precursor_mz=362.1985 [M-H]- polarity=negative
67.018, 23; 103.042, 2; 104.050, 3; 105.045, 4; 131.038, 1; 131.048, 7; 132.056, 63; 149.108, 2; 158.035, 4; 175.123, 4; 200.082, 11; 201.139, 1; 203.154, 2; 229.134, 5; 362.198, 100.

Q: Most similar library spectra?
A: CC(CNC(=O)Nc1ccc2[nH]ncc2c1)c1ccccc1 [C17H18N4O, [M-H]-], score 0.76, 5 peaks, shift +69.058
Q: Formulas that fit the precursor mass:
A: C21H25N5O (-0.4 ppm), C13H29N7O3S (+1.4 ppm), C15H30ClF4N3 (-1.8 ppm), C18H31F2NO2S (+3.9 ppm), C10H27F2N7O5 (+4.4 ppm); 16 CHNOPSFCl formulas within 5 ppm
Q: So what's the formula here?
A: C21H25N5O
Q: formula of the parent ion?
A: C21H24N5O-
Q: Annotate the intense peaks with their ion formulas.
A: 200.082 C11H10N3O-; 132.056 C7H6N3-; 67.018 C4H3O-
Q: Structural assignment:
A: O=C(Nc1ccc2[nH]ncc2c1)C1CCn2c(cnc2C2CCCCC2)C1
Q: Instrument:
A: Orbitrap ID-X
Q: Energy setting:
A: stepped or merged NCE 20/45/60
